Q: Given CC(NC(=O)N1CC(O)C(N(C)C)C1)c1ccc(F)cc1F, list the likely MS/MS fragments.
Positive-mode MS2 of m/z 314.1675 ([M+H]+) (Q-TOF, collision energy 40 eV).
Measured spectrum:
high (above 30% of base peak):
141.0514, 157.0976
mid (5-30%):
68.0502, 87.0922, 101.0391, 113.0713, 121.0452, 131.1181
CCS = 170.4
